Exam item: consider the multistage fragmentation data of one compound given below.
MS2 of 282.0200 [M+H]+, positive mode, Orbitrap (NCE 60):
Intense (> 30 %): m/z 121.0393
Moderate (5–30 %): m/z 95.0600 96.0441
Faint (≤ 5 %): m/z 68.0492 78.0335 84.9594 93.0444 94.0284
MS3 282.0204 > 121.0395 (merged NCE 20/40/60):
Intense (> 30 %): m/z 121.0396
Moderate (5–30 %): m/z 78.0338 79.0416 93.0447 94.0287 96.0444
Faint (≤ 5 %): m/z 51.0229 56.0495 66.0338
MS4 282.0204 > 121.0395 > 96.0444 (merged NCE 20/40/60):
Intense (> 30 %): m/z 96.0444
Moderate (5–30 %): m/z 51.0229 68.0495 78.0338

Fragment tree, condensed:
C12H10Cl2N3O+ -(C6H5Cl2N)-> C6H5N2O+
FORMULA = C12H9Cl2N3O
SMILES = O=C(Nc1cccnc1)Nc1cc(Cl)ccc1Cl
